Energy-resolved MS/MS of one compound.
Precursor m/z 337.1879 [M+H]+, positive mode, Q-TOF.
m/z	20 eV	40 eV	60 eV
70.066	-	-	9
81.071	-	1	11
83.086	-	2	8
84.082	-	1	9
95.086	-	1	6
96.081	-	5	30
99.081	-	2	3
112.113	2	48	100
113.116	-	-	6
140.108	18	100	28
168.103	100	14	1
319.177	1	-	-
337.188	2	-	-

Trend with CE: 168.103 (C9H14NO2+) dominant early, 112.113 (C7H14N+) dominant late.
- Annotate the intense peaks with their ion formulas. 168.103 C9H14NO2+, 140.108 C8H14NO+, 112.113 C7H14N+, 96.081 C6H10N+, 81.071 C6H9+
- What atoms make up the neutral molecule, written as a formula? C16H24N4O4
- Candidate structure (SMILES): CC(C)(C(=O)O)n1ccc(NC(=O)CN2CCCCCCC2=O)n1
